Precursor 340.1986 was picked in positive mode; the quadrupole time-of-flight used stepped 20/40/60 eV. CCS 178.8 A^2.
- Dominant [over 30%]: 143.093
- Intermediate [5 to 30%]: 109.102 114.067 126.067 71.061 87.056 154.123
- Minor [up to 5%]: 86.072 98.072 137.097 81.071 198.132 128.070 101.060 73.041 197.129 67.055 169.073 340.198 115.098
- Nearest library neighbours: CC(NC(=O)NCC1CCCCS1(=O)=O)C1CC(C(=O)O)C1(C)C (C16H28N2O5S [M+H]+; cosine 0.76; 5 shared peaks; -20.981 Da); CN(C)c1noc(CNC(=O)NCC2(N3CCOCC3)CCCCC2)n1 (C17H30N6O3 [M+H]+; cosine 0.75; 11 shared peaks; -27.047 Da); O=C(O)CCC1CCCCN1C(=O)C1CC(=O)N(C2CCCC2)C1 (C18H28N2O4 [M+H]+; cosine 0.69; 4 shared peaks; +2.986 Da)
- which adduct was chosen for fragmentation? [M+H]+
- Which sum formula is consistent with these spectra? C15H25N5O4
- Annotated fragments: 143.093 C5H11N4O+; 126.067 C5H8N3O+; 114.067 C4H8N3O+; 109.102 C8H13+; 71.061 C3H7N2+
- To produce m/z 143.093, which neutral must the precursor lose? C10H15NO3
- Structure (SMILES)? CC(NC(=O)NCc1nc(N(C)C)no1)C1CC(C(=O)O)C1(C)C
